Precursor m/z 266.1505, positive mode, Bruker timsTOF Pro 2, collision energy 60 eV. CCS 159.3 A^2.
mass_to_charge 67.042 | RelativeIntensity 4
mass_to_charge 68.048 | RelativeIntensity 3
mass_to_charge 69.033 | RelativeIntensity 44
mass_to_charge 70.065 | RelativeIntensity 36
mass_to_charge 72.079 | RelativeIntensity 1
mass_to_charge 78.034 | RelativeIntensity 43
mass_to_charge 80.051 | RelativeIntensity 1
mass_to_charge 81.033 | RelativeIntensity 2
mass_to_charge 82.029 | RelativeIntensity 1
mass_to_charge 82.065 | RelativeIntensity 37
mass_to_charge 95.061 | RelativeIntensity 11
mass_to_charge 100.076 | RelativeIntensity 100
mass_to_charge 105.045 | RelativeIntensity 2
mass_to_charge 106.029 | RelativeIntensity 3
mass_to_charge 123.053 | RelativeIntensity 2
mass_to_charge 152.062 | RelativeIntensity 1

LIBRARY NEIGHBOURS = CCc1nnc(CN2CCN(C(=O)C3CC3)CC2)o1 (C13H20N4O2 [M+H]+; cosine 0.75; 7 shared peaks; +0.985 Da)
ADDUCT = [M+H]+
NEUTRAL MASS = 265.1426
FORMULA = C13H19N3O3
GROUPS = amide
SMILES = CCc1noc(C2(NC(=O)C3CC3)CCOCC2)n1
